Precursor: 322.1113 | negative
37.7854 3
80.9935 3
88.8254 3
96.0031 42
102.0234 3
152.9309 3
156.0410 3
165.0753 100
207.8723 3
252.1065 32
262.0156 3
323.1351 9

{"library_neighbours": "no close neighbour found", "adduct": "[M-H]-", "formula": "C16H21NO4S", "smiles": "O=C(O)C1CN(C(=O)C2(c3cccs3)CCCCC2)CCO1", "instrument": "Bruker timsTOF Pro 2", "collision_energy": "40 eV", "ccs": "193.7"}
